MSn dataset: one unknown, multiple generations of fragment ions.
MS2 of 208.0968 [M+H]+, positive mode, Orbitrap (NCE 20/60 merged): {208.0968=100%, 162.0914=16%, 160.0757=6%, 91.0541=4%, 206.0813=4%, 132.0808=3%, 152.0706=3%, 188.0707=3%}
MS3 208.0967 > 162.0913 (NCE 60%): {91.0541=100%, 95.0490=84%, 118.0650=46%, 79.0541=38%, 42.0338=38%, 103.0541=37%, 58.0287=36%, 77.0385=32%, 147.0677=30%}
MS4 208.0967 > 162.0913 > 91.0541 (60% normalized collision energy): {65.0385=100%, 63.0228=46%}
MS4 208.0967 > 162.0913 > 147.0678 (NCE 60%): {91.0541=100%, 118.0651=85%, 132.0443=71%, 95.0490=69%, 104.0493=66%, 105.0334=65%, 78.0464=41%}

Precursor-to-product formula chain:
C11H14NO3+ -(CH2O2)-> C10H12NO+ -(CH3)-> C9H9NO+
{"formula": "C11H13NO3", "smiles": "Cn1cc(C(=O)O)c2c(c1=O)CCCC2"}
